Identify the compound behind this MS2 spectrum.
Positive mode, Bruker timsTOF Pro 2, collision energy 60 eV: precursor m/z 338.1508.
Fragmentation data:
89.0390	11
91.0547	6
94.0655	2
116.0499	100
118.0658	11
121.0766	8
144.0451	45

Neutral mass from [M+H]+: 338.1508 - 1.0073 = 337.1435 Da.
Formula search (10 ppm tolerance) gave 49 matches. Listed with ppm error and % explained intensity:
C12H19N9OS +0.6 ppm, 100%
C16H20FN3O4 -0.8 ppm, 100%
C19H19N3O3 +2.6 ppm, 100%
C14H20ClN7O +5.2 ppm, 100%
Rather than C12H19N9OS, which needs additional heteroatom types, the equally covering C19H19N3O3 is selected (+2.6 ppm, RDBE 12).
Fragment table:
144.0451 C9H6NO+, loss of C10H14N2O2
121.0766 C7H9N2+, loss of C12H11NO3
118.0658 C8H8N+, loss of C11H12N2O3
116.0499 C8H6N+, loss of C11H14N2O3
91.0547 C7H7+, loss of C12H13N3O3
89.0390 C7H5+, loss of C12H15N3O3
Parts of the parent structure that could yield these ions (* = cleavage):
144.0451 *C(=O)c1ccc2cc[nH]c2c1
121.0766 *Nc1ccc(N(*)C)cc1
118.0658 *c1ccc2cc[nH]c2c1
116.0499 *c1ccc2cc[nH]c2c1
Solution: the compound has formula C19H19N3O3 and SMILES CCOC(=O)N(C)c1ccc(NC(=O)c2ccc3cc[nH]c3c2)cc1.
